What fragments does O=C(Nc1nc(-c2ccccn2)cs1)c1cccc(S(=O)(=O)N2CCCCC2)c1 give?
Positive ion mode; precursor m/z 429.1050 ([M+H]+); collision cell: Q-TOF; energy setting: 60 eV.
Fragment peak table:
STRONG: 105.0336, 121.0285
MEDIUM: 77.0385, 84.0809, 93.0336, 104.0258, 120.0208, 148.1124, 168.9957, 176.1072
WEAK: 65.0388, 76.0308, 92.0255, 122.9902, 141.0011, 252.0646
